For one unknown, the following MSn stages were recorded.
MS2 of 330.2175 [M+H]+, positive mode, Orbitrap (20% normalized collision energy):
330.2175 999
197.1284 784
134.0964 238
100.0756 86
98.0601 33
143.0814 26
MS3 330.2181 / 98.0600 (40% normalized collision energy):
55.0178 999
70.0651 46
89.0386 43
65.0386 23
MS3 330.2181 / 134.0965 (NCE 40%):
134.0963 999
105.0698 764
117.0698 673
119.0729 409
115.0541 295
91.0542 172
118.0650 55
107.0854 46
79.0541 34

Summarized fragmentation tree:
C19H28N3O2+, minus C14H20N2O gives C5H8NO+
C19H28N3O2+, minus C10H16N2O2 gives C9H12N+
{"formula": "C19H27N3O2", "smiles": "CCC(CNC(=O)C1CCCC(=O)N1)N1CCc2ccccc2C1"}
